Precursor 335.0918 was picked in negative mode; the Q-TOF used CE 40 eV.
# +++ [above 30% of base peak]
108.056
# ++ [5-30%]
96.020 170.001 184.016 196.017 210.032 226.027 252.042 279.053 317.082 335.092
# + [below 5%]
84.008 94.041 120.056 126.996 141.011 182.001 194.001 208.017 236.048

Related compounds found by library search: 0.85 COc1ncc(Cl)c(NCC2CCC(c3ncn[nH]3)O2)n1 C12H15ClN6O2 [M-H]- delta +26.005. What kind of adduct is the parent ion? [M-H]-. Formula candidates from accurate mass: C15H17ClN4O3 (+0.5 ppm), C14H17N4O4P (+1.0 ppm), C13H16ClF3N4O (+7.7 ppm); 94 CHNOPSFCl formulas within 10 ppm. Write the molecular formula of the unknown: C15H17ClN4O3. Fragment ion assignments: 252.042 C12H11ClNO3-, 210.032 C10H9ClNO2-, 196.017 C9H7ClNO2-, 108.056 C5H6N3-, 96.020 C3H2N3O-. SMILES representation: COc1cc(C(=O)NCC2CCC(c3ncn[nH]3)O2)ccc1Cl.
